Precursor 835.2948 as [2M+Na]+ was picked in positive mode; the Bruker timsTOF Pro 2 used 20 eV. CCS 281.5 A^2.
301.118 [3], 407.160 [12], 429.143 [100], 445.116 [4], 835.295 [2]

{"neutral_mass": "406.1529", "formula": "C23H22N2O5", "fragments": "429.143 C23H22N2NaO5+", "rdbe": "14", "smiles": "CC1Oc2ccccc2N(CC(=O)N(Cc2ccc(O)cc2)Cc2ccco2)C1=O"}
